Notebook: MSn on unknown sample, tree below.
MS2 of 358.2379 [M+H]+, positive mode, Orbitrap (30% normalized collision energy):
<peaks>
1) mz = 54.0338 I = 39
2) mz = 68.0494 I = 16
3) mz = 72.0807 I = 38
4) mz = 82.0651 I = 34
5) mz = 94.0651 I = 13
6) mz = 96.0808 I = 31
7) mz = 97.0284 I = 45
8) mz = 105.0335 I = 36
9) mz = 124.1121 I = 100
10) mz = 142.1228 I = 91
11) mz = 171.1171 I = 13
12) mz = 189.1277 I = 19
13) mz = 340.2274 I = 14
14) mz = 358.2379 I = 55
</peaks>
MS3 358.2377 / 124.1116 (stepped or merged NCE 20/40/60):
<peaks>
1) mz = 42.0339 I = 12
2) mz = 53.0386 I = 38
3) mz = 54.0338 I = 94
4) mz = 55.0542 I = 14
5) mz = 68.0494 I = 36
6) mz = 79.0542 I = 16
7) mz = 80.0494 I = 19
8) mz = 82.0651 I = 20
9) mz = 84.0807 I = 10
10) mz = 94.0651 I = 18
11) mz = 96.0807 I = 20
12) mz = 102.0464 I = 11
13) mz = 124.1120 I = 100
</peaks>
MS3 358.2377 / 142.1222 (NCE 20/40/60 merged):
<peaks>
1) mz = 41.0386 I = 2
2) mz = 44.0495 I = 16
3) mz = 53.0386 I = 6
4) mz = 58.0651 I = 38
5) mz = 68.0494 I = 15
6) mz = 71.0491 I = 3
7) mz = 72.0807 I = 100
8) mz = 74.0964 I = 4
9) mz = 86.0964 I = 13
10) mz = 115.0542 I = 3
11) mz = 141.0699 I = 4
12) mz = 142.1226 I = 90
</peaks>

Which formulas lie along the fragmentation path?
C22H32NO3+, minus C14H18O3 gives C8H14N+
C22H32NO3+, minus C14H16O2 gives C8H16NO+
What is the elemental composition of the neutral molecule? C22H31NO3
Which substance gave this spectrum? oxybutynin
Tentative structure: CCN(CC)CC#CCOC(=O)C(O)(c1ccccc1)C1CCCCC1
